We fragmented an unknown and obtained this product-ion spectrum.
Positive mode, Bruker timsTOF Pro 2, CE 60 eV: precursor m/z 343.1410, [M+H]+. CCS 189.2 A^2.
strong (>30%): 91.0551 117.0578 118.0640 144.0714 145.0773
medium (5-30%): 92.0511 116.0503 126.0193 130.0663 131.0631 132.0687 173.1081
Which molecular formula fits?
C17H18N4O4
What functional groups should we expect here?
amide; lactam; methoxy; pyridine
Which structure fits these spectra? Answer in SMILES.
COc1cc(C(=O)NC2CC(=O)N(C3CC3)C2c2cccnc2)on1
